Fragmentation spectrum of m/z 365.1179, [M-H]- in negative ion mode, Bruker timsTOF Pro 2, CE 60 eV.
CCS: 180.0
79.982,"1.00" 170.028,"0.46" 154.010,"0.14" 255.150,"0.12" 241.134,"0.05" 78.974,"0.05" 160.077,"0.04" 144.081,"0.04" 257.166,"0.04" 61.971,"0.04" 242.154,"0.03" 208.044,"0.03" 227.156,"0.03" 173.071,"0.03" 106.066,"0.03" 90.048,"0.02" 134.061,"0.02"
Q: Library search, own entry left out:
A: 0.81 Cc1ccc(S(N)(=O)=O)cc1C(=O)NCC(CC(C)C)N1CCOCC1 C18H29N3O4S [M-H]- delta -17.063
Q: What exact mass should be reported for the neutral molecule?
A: 366.1249
Q: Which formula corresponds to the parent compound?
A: C17H22N2O5S
Q: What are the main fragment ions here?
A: 242.154 C16H20NO-, 170.028 C7H8NO2S-, 160.077 C10H10NO-, 154.010 C7H6O2S-, 79.982 H2NO2S-, 78.974 HNO2S-, 61.971 NOS-
Q: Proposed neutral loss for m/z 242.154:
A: CHNO4S
Q: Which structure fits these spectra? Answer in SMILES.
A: Cc1cc(C(=O)N2C(C(=O)O)CC3CCCCC32)ccc1S(N)(=O)=O
